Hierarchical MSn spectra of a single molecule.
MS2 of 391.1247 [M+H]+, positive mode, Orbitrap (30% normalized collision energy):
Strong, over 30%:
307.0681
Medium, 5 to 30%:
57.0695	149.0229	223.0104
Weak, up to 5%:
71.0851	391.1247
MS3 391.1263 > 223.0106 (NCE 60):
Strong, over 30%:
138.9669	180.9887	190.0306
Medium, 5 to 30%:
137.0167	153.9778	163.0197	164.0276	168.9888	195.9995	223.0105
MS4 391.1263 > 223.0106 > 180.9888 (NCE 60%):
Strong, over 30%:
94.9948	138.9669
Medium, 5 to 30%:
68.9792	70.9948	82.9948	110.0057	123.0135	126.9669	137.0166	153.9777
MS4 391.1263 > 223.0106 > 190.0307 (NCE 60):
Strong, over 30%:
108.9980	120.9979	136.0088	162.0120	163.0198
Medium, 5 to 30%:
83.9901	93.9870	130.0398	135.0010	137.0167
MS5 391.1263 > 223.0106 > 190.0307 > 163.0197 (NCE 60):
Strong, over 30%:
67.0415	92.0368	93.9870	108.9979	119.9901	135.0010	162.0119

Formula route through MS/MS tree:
C18H23N4O2S2+ -(C10H16O2)-> C8H7N4S2+ -(CH2N2)-> C7H5N2S2+
C18H23N4O2S2+ -(C10H16O2)-> C8H7N4S2+ -(HS)-> C8H6N4S+ -(CHN)-> C7H5N3S+
Question: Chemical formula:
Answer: C18H22N4O2S2
Question: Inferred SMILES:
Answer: CC(C)CC(=O)Nc1nc2cc3sc(NC(=O)CC(C)C)nc3cc2s1
